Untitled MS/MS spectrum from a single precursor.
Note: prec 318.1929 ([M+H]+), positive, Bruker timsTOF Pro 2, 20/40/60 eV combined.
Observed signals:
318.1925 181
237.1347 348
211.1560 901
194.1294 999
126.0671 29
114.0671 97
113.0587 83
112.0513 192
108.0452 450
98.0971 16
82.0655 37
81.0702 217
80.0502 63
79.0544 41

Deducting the [M+H]+ adduct from the precursor gives 318.1929 - 1.0073 = 317.1856 Da.
10 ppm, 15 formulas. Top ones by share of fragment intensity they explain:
C16H23N5O2 +1.4 ppm, 100%
C14H28N3O3P -3.8 ppm, 100%
C11H24ClN9 +4.1 ppm, 91%
C16H28FNO2S +9.9 ppm, 100%
Fragment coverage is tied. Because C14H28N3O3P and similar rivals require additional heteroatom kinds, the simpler C16H23N5O2 is chosen (+1.4 ppm; RDBE 8).
Consistent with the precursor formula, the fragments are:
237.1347 C11H17N4O2+, loss of C5H7N
211.1560 C10H19N4O+, loss of C6H5NO
194.1294 C10H16N3O+, loss of C6H8N2O
114.0671 C4H8N3O+, loss of C12H16N2O
112.0513 C4H6N3O+, loss of C12H18N2O
108.0452 C6H6NO+, loss of C10H18N4O
81.0702 C6H9+, loss of C10H15N5O2
Fragmentation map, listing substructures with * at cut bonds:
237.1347 *C(=O)NC1CCCCC1Cc1n[nH]c(=O)n1C
211.1560 *NC1CCCCC1Cc1n[nH]c(=O)n1C
194.1294 *C1CCCCC1Cc1n[nH]c(=O)n1C
114.0671 *Cc1n[nH]c(=O)n1C
The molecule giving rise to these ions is C(c1n[nH]c(=O)n1C)C1CCCCC1NC(=O)c1[nH]ccc1C (C16H23N5O2).
Stereo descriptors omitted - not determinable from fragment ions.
